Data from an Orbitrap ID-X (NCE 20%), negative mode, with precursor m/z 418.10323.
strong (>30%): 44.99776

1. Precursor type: [M+HCOO]-
2. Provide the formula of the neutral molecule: C17H25BrFNO2
3. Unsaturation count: 5
4. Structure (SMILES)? OCC(CNCC(O)c1ccc(F)c(Br)c1)CC1CCCC1
